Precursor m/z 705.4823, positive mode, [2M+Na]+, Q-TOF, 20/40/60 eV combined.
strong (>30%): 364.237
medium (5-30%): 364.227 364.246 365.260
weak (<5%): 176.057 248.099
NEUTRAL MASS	341.2467
FORMULA	C21H31N3O
FRAGMENTS	364.237 C21H31N3NaO+
